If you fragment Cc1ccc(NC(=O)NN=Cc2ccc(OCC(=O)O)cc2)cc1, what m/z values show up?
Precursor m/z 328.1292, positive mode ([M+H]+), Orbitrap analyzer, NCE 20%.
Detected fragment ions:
108.0804 <100.0>; 152.0813 <3.3>; 178.0496 <4.0>; 195.0765 <10.0>; 221.0561 <35.4>; 328.1288 <49.8>
